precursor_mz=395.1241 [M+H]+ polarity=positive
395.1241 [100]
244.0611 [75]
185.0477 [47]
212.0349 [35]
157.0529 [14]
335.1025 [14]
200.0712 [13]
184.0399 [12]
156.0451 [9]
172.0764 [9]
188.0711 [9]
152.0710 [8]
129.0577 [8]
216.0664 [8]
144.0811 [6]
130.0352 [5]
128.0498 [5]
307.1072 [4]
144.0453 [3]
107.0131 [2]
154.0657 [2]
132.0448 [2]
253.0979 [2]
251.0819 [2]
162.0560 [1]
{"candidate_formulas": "C17H14F4N6O (+0.8 ppm), C21H18N2O6 (+0.9 ppm), C19H20F2N2O3S (+1.4 ppm), C11H27N2O9PS (-1.7 ppm), C15H26ClF3O4S (-6.1 ppm); 180 CHNOPSFCl formulas within 10 ppm", "formula": "C21H18N2O6", "fragments": "335.1025 C19H15N2O4+; 244.0611 C13H10NO4+; 212.0349 C12H6NO3+; 185.0477 C11H7NO2+; 157.0529 C10H7NO+", "rdbe": "14", "smiles": "COC(=O)C12CCC(=O)N1c1ccccc1C(=O)N2c1ccc2c(c1)OCCO2", "instrument": "Bruker timsTOF Pro 2", "collision_energy": "stepped 20/40/60 eV", "ccs": "186.8"}
